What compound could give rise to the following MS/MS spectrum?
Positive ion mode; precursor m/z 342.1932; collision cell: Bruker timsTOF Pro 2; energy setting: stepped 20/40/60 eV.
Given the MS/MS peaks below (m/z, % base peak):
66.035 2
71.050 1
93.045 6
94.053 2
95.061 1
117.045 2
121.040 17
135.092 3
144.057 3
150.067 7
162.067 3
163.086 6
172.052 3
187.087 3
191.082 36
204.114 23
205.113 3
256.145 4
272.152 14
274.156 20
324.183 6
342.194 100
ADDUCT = [M+H]+
FRAGMENTS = 324.183 C18H22N5O+; 274.156 C15H20N3O2+; 272.152 C14H18N5O+; 204.114 C11H14N3O+; 191.082 C10H11N2O2+; 163.086 C9H11N2O+; 150.067 C7H8N3O+; 121.040 C6H5N2O+
FORMULA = C18H23N5O2
SMILES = CC(C)C(=O)Nc1cc(C(=O)N2CCC(n3cccn3)CC2)ccn1
